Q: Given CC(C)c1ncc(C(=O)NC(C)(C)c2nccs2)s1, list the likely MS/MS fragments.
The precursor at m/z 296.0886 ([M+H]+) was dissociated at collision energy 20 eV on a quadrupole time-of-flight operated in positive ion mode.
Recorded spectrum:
86.007 : 2 [C3H4NS+], 126.038 : 100 [C6H8NS+]
128.054 : 3 [C6H10NS+], 154.033 : 6 [C7H8NOS+]
171.060 : 24 [C7H11N2OS+], 211.091 : 42 [C10H15N2OS+]
296.089 : 78 [C13H18N3OS2+]
CCS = 172.1
